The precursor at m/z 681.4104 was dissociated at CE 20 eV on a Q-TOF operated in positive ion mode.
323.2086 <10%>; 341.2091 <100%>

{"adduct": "[2M+H]+", "formula": "C18H24N6O", "precursor_ion": "C36H49N12O2+"}
